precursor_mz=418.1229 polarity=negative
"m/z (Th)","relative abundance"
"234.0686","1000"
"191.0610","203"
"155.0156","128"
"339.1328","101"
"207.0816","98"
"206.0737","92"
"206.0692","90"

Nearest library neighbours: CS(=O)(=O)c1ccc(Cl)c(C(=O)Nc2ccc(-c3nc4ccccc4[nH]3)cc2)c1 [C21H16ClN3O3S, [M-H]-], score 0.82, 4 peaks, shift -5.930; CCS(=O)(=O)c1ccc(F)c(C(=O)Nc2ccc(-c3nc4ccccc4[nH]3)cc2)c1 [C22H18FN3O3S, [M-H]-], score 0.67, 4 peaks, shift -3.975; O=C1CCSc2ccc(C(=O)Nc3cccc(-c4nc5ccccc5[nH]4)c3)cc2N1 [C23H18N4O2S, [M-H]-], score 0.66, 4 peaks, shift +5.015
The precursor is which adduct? [M-H]-
Give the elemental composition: C23H21N3O3S
Substructure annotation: amide, sulfone, benzene ring, imidazole
What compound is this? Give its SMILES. c12ccccc1nc(-c1ccc(NC(=O)c3cc(S(C)(=O)=O)ccc3CC)cc1)[nH]2
Which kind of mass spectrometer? Bruker timsTOF Pro 2
Which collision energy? 60 eV
CCS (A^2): 206.5
